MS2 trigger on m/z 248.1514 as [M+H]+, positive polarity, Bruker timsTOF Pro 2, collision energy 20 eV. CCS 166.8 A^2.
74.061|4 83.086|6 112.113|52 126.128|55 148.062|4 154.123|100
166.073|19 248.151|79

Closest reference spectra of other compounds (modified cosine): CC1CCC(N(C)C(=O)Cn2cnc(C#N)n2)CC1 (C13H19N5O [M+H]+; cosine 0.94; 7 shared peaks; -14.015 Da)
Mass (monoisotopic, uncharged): 247.1433
So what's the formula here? C12H17N5O
In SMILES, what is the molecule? C1CCCCC1N(C)C(=O)Cn1cnc(C#N)n1
